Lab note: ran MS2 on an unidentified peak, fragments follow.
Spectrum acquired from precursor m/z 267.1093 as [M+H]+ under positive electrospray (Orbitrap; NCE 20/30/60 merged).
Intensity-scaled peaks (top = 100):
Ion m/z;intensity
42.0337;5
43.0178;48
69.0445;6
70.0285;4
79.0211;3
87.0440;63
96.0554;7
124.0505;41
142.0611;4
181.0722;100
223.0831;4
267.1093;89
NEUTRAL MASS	266.1015
PRECURSOR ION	C11H15N4O4+
FRAGMENTS	223.0831 C9H11N4O3+, 181.0722 C7H9N4O2+, 87.0440 C4H7O2+, 43.0178 C2H3O+
FORMULA	C11H14N4O4
RDBE	7
CLASS	Imidazopyrimidines / Purines and purine derivatives
GROUPS	imidazole, pyrimidine
SMILES	Cn1c(=O)c2c(ncn2CC2OCCO2)n(C)c1=O
NAME	Doxofylline
